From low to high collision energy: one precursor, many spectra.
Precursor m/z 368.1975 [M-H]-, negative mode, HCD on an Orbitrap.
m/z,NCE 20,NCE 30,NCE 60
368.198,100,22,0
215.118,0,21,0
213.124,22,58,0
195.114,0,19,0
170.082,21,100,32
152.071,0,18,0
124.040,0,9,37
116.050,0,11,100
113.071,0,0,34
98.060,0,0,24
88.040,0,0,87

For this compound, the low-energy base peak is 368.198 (C21H26N3O3-) and the high-energy base peak is 116.050 (C8H6N-).
fragments: 215.118 C13H15N2O-; 213.124 C10H17N2O3-; 195.114 C10H15N2O2-; 170.082 C8H12NO3-; 152.071 C8H10NO2-; 124.040 C6H6NO2-; 116.050 C8H6N-; 113.071 C5H9N2O-
formula: C21H27N3O3
smiles: CC(NC(=O)C1CCC1)C(=O)N1CCOCC1Cc1c[nH]c2ccccc12
